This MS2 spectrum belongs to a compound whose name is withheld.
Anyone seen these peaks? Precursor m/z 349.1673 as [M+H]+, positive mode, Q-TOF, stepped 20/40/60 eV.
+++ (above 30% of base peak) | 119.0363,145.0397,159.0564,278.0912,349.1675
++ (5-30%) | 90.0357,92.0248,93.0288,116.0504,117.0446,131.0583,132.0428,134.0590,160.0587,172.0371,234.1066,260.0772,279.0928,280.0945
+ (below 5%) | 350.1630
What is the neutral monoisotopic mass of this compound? 348.1586
Give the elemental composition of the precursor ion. C20H21N4O2+
Peak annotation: 159.0564 C9H7N2O+, 145.0397 C8H5N2O+, 90.0357 C6H4N+
Give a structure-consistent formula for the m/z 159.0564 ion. C9H7N2O+
If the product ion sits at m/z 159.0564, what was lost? C11H14N2O
What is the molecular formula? C20H20N4O2
What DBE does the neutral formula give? 13
Which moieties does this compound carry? amide; tertiary amine; benzene ring; pyrrolidine
SMILES: O=C(Nc1ccccc1CN1CCCC1)c1n[nH]c2ccccc2c1=O
Compound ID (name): 4-oxo-N-{2-[(pyrrolidin-1-yl)methyl]phenyl}-1,4-dihydrocinnoline-3-carboxamide
